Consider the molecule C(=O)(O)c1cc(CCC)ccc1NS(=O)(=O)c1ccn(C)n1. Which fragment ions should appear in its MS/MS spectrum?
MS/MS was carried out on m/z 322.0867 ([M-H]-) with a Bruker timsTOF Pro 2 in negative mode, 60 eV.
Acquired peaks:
above 30% of base peak: [81.045 [C4H5N2-], 132.081 [C9H10N-], 133.089, 170.072]
5-30%: [198.104, 103.042, 169.065, 145.008 [C4H5N2O2S-]]
below 5%: [65.013 [C3HN2-], 160.017, 134.097 [C9H12N-], 168.056, 130.053, 169.059, 145.004]
CCS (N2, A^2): 186.2
